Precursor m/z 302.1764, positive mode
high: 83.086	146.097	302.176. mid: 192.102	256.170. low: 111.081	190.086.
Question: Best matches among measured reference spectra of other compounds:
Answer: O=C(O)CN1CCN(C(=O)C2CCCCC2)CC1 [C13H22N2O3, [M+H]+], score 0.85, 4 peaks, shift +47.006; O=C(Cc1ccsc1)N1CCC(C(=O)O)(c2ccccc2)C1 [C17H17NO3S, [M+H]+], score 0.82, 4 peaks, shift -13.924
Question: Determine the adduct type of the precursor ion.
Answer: [M+H]+
Question: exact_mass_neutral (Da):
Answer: 301.1678
Question: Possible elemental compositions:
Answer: C10H25ClFN5O2 (+3.5 ppm), C18H23NO3 (+4.4 ppm), C8H21F2N7O3 (+5.7 ppm); 18 CHNOPSFCl formulas within 10 ppm
Question: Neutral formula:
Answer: C18H23NO3
Question: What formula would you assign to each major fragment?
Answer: 256.170 C17H22NO+, 192.102 C11H14NO2+, 146.097 C10H12N+, 111.081 C7H11O+, 83.086 C6H11+
Question: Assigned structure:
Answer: CC1(C(=O)N2CCC(C(=O)O)(c3ccccc3)C2)CCCC1
Question: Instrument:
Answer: Bruker timsTOF Pro 2
Question: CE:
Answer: 20 eV
Question: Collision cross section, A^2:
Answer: 171.7
